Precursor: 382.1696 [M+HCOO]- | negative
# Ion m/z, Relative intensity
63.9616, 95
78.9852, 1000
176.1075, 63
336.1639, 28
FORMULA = C18H27NO3S
FRAGMENTS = 176.1075 C11H14NO-, 78.9852 CH3O2S-, 63.9616 O2S-
NAME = N-[(1R,2R)-2-methanesulfonylcyclohexyl]-3-methyl-3-phenylbutanamide
SMILES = CC(C)(CC(=O)NC1CCCCC1S(C)(=O)=O)c1ccccc1
INSTRUMENT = Bruker timsTOF Pro 2
COLLISION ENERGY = 40 eV
CCS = 189.0
